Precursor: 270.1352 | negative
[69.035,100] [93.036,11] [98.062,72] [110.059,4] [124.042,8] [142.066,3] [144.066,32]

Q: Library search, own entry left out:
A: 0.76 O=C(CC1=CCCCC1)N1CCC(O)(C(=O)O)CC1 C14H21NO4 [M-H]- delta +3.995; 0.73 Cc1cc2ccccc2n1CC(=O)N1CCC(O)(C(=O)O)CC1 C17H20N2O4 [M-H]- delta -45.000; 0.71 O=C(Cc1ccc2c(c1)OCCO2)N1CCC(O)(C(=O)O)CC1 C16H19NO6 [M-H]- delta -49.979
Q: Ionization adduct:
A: [M-H]-
Q: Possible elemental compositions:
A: C14H25NS2 (-1.3 ppm), C13H21NO5 (+1.9 ppm), C12H22N3O2P (-9.2 ppm); 13 CHNOPSFCl formulas within 10 ppm
Q: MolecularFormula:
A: C13H21NO5
Q: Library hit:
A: 4-hydroxy-1-[2-(1-methoxycyclobutyl)acetyl]piperidine-4-carboxylic acid
Q: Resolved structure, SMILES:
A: COC1(CC(=O)N2CCC(O)(C(=O)O)CC2)CCC1
Q: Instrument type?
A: Bruker timsTOF Pro 2
Q: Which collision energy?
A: 60 eV
